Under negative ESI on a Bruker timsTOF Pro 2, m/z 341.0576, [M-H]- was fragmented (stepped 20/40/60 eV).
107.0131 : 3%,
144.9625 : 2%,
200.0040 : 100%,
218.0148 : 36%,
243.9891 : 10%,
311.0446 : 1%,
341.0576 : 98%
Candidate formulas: C13H16ClN4O3P (+0.1 ppm), C14H16Cl2N4O2 (-0.5 ppm), C10H16F2N4O3S2 (+4.9 ppm); 117 CHNOPSFCl formulas within 10 ppm. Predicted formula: C14H16Cl2N4O2. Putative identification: 1-[(3,4-dichlorophenyl)methyl]-1-(2-hydroxyethyl)-3-(1-methyl-1H-pyrazol-4-yl)urea. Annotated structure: O=C(Nc1cnn(C)c1)N(CCO)Cc1ccc(Cl)c(Cl)c1.
